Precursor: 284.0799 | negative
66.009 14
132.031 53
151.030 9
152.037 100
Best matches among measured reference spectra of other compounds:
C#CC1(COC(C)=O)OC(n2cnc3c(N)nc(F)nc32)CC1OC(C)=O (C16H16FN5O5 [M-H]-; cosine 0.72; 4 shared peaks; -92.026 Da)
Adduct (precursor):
[M-H]-
What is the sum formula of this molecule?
C10H12FN5O4
Precursor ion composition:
C10H11FN5O4-
Give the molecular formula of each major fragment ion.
152.037 C5H3FN5-, 132.031 C5H2N5-
Moieties:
alcohol; imidazole; pyrimidine; aryl fluoride
Identified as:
Fludarabine
Which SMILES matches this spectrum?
Nc1nc(F)nc2c1ncn2C1OC(CO)C(O)C1O
Which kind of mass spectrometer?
Orbitrap ID-X
CE:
60% (normalized)
